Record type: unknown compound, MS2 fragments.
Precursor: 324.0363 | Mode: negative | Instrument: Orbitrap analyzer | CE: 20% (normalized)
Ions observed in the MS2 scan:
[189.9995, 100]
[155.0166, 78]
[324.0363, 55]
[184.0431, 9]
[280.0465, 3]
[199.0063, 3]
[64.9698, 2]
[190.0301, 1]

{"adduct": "[M-H]-", "neutral_losses": "CO2 (carbon dioxide) to 280.0465", "formula": "C14H15NO4S2", "smiles": "Cc1ccc(C(=O)O)cc1S(=O)(=O)N(C)Cc1cccs1"}
